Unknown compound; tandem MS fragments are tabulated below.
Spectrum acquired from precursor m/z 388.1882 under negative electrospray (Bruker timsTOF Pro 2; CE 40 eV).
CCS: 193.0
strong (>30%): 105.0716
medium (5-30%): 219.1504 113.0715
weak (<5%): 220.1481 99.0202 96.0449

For [M+HCOO]- the neutral molecule weighs 388.1882 - 44.9982 = 343.1900.
My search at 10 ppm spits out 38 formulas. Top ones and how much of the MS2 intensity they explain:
C12H25N9OS -0.8 ppm, 100%
C19H25N3O3 +1.2 ppm, 100%
C17H22FN7 -6.0 ppm, 100%
C15H21N9O +9.0 ppm, 100%
Fragment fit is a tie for C19H25N3O3 and C17H22FN7. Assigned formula C19H25N3O3 (+1.2 ppm, RDBE 9).
Fragment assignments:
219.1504 C13H19N2O-, loss of C7H7NO4
113.0715 C5H9N2O-, loss of C15H17NO4
105.0716 C8H9-, loss of C12H17N3O5
Putative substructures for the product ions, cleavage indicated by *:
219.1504 *NCC(=O)NC(C)(C)Cc1ccccc1C
113.0715 *NCC(=O)NC(*)(C)C
105.0716 *Cc1ccccc1C
With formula C19H25N3O3, the structure that explains the spectrum is Cc1ccccc1CC(C)(C)NC(=O)CNC(=O)NCc1ccco1.
